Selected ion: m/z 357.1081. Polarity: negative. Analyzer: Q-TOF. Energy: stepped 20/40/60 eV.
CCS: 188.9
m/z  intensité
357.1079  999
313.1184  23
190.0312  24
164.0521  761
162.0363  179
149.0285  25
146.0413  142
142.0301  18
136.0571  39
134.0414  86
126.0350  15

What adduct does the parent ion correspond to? [M-H]-
Deduce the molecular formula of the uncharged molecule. C19H19FN2O2S
Groups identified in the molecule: amide; lactam; benzene ring; thiophene; aryl fluoride
What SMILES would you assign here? C1CCCc2c1sc(NC(=O)C1CC(=O)Nc3cc(F)ccc31)c2C
